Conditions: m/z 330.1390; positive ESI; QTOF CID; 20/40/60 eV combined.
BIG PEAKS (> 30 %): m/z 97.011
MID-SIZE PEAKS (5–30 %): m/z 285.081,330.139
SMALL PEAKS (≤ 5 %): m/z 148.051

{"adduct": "[M+H]+", "candidate_formulas": "C16H19N5OS (+2.1 ppm), C12H24FNO6S (+2.7 ppm), C14H24N3O2PS (-2.9 ppm), C17H20N3O2P (+7.3 ppm); 45 CHNOPSFCl formulas within 10 ppm", "formula": "C16H19N5OS", "fragments": "285.081 C14H13N4OS+, 97.011 C5H5S+", "groups": "amide, tertiary amine, pyridine, thiophene", "smiles": "CN(C)CCN(Cc1cccs1)C(=O)c1ccc2nncn2c1"}
